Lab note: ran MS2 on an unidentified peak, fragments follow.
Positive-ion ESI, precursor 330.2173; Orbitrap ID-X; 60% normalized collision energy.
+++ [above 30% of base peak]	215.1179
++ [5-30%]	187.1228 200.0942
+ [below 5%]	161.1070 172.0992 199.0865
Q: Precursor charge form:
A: [M+H]+
Q: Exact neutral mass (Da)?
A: 329.2103
Q: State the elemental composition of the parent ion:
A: C19H28N3O2+
Q: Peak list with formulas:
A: 215.1179 C13H15N2O+; 200.0942 C12H12N2O+; 187.1228 C12H15N2+
Q: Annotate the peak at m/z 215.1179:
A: C13H15N2O+
Q: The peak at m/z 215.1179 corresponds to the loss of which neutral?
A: C6H13NO
Q: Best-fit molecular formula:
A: C19H27N3O2
Q: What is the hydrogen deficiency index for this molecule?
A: 8
Q: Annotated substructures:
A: tertiary amine, aniline nitrogen, benzene ring, pyridine, morpholine
Q: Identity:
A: 6-(dimethylamino)-3-[(2,6-dimethyl-4-morpholinyl)methyl]-2-methyl-4-quinolinol
Q: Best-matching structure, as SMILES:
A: Cc1[nH]c2ccc(N(C)C)cc2c(=O)c1CN1CC(C)OC(C)C1
